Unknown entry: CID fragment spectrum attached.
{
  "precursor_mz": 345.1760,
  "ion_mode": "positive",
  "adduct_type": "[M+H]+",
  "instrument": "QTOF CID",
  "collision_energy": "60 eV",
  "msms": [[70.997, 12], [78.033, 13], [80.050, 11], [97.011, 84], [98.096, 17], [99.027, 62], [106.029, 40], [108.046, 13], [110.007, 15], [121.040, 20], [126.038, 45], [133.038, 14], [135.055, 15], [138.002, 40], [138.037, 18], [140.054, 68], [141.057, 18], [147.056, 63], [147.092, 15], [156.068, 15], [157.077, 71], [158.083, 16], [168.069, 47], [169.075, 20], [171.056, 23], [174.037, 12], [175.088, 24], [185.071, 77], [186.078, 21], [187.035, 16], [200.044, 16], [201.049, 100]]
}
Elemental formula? C18H24N4OS. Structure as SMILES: Cc1nc(C)c(CCNc2ncccc2C(=O)N2CCCCC2)s1.
